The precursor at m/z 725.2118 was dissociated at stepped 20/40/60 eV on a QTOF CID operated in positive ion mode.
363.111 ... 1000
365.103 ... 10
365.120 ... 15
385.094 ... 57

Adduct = [2M+H]+
Formula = C14H17F3N4O2S
Precursor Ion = C28H35F6N8O4S2+
